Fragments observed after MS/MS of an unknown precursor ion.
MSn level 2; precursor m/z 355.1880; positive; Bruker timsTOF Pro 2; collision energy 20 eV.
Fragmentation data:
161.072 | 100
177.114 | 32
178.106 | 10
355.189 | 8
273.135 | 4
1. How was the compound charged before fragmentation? [M+H]+
2. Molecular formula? C18H22N6O2
3. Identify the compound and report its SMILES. Cn1cc(C2NC(=O)CCC2NC(=O)c2ccc(NC3CC3)nc2)cn1
